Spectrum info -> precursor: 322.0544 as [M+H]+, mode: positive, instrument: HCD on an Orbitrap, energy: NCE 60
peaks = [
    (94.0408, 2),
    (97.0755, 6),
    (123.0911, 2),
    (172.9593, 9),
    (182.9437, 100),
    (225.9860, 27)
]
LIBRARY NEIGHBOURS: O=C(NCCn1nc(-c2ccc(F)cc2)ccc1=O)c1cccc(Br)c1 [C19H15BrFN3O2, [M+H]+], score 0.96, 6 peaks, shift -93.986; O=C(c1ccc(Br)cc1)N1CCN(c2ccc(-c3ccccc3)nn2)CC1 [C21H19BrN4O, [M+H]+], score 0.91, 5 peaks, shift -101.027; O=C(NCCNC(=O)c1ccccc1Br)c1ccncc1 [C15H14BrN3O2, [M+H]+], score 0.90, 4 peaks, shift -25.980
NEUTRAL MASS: 321.0477
FORMULA: C14H16BrN3O
FRAGMENTS: 225.9860 C9H9BrNO+; 182.9437 C7H4BrO+; 97.0755 C5H9N2+
SMILES: Cc1cc(C)n(CCNC(=O)c2cccc(Br)c2)n1
